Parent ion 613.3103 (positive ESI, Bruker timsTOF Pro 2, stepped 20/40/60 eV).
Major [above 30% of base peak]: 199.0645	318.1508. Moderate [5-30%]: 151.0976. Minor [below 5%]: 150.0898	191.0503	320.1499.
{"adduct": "[2M+Na]+", "formula": "C16H25NO2S", "smiles": "c1(CS(=O)C(C)C(=O)NC(C)(C)C)cc(C)ccc1C"}
